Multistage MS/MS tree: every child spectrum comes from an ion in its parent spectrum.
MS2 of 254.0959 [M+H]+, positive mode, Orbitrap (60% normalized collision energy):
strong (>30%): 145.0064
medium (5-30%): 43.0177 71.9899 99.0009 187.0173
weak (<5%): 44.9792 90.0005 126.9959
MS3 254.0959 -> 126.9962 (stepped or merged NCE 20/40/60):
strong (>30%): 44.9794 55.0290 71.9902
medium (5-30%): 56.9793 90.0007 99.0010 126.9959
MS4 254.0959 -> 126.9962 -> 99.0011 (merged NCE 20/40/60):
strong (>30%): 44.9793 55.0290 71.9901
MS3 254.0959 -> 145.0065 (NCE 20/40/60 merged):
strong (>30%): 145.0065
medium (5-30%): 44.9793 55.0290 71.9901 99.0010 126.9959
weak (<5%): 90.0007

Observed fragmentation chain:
C11H16N3O2S+ -(C7H13NO)-> C4H3N2OS+ -(CO)-> C3H3N2S+
From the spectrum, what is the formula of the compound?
C11H15N3O2S
What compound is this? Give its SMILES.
CC(=O)Nc1nc(C(=O)N2CCCCC2)cs1
